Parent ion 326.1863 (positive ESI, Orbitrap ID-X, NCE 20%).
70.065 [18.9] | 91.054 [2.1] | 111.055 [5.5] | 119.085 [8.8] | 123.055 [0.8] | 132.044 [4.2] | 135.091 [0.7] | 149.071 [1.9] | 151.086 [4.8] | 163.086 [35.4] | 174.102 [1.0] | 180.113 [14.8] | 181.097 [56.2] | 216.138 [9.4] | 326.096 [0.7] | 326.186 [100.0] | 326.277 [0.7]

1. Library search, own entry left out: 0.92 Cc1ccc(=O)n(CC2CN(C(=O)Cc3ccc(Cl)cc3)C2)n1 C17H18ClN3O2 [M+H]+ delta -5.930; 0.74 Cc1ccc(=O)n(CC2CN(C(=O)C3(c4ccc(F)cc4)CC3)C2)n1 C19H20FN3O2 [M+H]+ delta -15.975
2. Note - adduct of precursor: [M+H]+
3. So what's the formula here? C19H23N3O2
4. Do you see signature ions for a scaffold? 91.054 = benzyl/tropylium
5. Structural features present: amide, benzene ring
6. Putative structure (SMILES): CCC(C(=O)N1CC(Cn2nc(C)ccc2=O)C1)c1ccccc1
